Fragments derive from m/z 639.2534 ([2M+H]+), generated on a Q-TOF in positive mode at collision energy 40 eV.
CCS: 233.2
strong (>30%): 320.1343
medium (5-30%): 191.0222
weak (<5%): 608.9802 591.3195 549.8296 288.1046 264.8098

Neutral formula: C17H21NO3S. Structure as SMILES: COCC1CCCN(S(=O)(=O)c2cccc3ccccc23)C1.
